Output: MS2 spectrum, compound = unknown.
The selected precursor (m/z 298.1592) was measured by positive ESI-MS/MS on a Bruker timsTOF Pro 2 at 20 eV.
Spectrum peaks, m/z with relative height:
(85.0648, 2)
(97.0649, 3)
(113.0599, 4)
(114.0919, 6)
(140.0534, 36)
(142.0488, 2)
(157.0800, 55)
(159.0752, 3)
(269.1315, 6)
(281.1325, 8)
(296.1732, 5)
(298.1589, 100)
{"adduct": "[M+H]+", "formula": "C14H23N3O2S", "smiles": "Cc1nc(C)c(CCNC(=O)C2(CN)CCOCC2)s1"}
